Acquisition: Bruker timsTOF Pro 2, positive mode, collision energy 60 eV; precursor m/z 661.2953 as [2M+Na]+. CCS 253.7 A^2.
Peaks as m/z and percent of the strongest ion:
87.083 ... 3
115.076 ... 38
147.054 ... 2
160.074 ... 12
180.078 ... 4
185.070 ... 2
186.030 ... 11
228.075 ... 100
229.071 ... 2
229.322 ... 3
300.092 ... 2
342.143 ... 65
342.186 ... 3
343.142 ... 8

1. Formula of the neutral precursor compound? C16H21N3O4
2. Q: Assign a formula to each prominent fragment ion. 342.143 C16H21N3NaO4+; 228.075 C10H11N3NaO2+; 186.030 C9H4N3O2+; 160.074 C8H11NNaO+; 115.076 C6H11O2+
3. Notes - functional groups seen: methoxy, pyridine
4. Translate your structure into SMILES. COC1(c2noc(-c3ncccc3OC(C)C)n2)CCOCC1
